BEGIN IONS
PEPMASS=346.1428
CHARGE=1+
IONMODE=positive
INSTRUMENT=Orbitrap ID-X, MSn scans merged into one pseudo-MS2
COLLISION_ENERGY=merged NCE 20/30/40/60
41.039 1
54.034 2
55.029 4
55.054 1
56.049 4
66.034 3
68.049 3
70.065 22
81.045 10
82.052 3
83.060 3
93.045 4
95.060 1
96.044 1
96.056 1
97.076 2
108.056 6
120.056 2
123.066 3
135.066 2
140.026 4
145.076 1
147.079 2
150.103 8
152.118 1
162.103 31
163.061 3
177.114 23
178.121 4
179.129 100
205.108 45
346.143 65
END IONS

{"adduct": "[M+H]+", "candidate_formulas": "C17H20ClN5O (-0.3 ppm), C11H21F2N3O7 (+2.2 ppm), C13H26F2NO3PS (+4.7 ppm), C15H19N7OS (-4.8 ppm); 32 CHNOPSFCl formulas within 5 ppm", "formula": "C17H20ClN5O", "diagnostic_ions": "70.065 = pyrrolinium (proline/pyrrolidine immonium)", "rdbe": "10", "smiles": "Cc1ccc(NC(=O)NCc2ccnc(N3CCCC3)n2)c(Cl)c1"}
